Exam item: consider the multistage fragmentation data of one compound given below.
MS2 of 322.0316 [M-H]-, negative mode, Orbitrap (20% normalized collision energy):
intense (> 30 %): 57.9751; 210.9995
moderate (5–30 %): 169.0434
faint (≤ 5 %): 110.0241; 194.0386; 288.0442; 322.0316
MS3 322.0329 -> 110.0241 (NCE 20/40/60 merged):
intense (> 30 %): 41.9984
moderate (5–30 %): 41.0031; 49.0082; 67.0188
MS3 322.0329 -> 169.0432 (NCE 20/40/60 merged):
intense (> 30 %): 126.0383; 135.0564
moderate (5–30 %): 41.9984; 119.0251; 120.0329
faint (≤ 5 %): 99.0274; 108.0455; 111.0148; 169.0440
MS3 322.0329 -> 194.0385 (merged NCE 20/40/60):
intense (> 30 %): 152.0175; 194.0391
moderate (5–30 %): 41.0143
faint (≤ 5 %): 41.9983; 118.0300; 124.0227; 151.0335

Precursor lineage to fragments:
C13H12N3O3S2- -(C8H8N2OS2)-> C5H4NO2-
C13H12N3O3S2- -(C6H3NO2S)-> C7H9N2OS-
FORMULA	C13H13N3O3S2
SMILES	Cc1sc(NC(=S)NC(=O)c2ccco2)c(C(N)=O)c1C
